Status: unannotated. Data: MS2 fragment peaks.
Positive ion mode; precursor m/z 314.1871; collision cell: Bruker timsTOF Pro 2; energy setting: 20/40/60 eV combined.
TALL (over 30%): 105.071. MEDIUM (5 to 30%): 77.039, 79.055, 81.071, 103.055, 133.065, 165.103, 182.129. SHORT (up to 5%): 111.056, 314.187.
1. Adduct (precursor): [M+H]+
2. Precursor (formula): C18H24N3O2+
3. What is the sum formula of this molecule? C18H23N3O2
4. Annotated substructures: secondary amine; benzene ring
5. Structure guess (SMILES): Cc1noc(C2CCC(NC3COCc4ccccc43)CC2)n1
